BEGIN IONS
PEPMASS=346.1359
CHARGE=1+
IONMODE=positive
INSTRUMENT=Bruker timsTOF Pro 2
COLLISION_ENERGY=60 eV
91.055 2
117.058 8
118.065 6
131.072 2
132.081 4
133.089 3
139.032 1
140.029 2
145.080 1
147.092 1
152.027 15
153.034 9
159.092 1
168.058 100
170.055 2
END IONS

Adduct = [M+H]+
Neutral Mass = 345.1278
Formula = C15H24ClN3O2S
Fragments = 168.058 C9H11ClN+; 152.027 C8H7ClN+; 117.058 C8H7N+
Smiles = Cc1cccc(Cl)c1N1CCN(S(=O)(=O)N(C)C(C)C)CC1
Name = 4-(2-chloro-6-methylphenyl)-N-methyl-N-(propan-2-yl)piperazine-1-sulfonamide
